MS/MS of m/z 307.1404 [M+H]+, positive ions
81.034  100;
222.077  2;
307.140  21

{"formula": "C14H18N4O4", "fragments": "81.034 C5H5O+", "smiles": "c1(C(=O)N(CC)Cc2ccoc2)cn(C2COCC2O)nn1", "instrument": "Bruker timsTOF Pro 2", "collision_energy": "20 eV", "ccs": "169.2"}
